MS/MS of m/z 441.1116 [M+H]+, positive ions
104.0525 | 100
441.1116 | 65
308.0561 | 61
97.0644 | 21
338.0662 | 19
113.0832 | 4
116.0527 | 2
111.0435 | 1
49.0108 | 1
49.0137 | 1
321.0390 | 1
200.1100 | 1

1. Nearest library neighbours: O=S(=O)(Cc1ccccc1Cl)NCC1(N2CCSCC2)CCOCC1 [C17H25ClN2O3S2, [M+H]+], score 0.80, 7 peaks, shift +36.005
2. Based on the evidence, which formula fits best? C17H23F3N2O4S2
3. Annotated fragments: 308.0561 C12H13F3NO3S+; 104.0525 C4H10NS+; 97.0644 C6H9O+
4. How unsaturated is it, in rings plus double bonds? 6
5. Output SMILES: O=S(=O)(NCC1(N2CCSCC2)CCOCC1)c1ccccc1OC(F)(F)F
6. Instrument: Orbitrap ID-X
7. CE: 20% (normalized)
